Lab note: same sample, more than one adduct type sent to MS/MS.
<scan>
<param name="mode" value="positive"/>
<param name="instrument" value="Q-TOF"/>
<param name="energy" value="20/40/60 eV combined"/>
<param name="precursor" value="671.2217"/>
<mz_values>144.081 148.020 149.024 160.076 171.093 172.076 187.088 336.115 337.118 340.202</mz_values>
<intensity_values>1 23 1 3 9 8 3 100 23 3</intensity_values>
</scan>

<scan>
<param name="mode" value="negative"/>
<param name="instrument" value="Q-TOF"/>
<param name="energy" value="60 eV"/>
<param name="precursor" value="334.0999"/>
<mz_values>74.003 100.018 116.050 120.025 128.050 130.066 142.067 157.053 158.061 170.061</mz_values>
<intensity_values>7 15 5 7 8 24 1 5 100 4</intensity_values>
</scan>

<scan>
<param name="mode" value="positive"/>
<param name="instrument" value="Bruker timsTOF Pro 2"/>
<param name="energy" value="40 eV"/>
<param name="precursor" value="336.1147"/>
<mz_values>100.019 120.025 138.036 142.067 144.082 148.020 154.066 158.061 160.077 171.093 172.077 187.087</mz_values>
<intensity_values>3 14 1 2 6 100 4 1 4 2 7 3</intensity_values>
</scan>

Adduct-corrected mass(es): 335.1072 from 671.2217 as [2M+H]+; 335.1072 from 334.0999 as [M-H]-; 335.1074 from 336.1147 as [M+H]+.
Question: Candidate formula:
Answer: C19H14FN3O2
Question: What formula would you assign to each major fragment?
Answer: from the [M-H]- precursor, 158.061 C10H8NO-, 130.066 C9H8N-, 128.050 C9H6N-, 120.025 C7H3FN-, 100.018 C7H2N-
Question: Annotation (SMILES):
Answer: N#Cc1cc(C(=O)N2CCC3(C2)C(=O)Nc2ccccc23)ccc1F
